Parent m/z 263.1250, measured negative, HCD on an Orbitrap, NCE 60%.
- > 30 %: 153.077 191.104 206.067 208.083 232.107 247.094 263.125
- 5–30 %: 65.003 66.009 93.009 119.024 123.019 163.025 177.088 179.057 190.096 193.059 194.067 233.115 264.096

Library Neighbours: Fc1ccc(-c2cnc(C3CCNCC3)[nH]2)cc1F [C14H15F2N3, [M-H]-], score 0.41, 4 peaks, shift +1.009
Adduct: [M-H]-
Formula: C11H16N6O2
Fragments: 232.107 C10H12N6O-, 206.067 C8H8N5O2-, 191.104 C8H11N6-
Smiles: COCc1cc(=O)n2[nH]c(N3CCNCC3)nc2n1
